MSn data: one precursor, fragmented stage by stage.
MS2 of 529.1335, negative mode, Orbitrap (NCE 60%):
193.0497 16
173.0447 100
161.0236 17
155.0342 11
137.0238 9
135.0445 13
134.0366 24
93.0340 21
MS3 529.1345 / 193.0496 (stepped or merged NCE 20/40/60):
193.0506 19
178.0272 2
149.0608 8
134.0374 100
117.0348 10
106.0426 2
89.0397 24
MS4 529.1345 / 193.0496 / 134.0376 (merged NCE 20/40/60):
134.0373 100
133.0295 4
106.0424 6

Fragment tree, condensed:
C26H25O12-, minus C16H16O8 gives C10H9O4-, minus C2H3O2 gives C8H6O2-
Question: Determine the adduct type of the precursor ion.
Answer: [M-H]-
Question: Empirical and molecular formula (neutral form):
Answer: C26H26O12
Question: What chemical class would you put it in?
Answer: Organooxygen compounds
Question: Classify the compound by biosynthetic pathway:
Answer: Shikimates and Phenylpropanoids > Phenylpropanoids (C6-C3) > Cinnamic acids and derivatives
Question: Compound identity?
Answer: 4-Caffeoyl-5-feruloylquinic acid
Question: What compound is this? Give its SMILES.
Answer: COc1cc(C=CC(=O)OC2CC(O)(C(=O)O)CC(O)C2OC(=O)C=Cc2ccc(O)c(O)c2)ccc1O
